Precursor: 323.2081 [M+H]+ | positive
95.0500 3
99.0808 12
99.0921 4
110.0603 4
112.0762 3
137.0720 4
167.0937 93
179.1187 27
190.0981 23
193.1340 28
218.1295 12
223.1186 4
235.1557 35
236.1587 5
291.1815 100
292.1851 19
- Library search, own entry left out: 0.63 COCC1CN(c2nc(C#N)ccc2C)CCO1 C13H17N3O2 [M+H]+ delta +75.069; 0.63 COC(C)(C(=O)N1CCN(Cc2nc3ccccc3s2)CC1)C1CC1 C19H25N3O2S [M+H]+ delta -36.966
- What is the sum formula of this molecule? C16H26N4O3
- What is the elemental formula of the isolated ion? C16H27N4O3+
- Characteristic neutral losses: CH4O (methanol) to 291.1815
- Which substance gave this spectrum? 2-cyclopropyl-1-{4-[(5-ethyl-1,2,4-oxadiazol-3-yl)methyl]piperazin-1-yl}-2-methoxypropan-1-one
- Proposed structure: CCc1nc(CN2CCN(C(=O)C(C)(OC)C3CC3)CC2)no1
- Instrument: Bruker timsTOF Pro 2
- Energy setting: 20 eV
- Collision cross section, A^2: 182.8
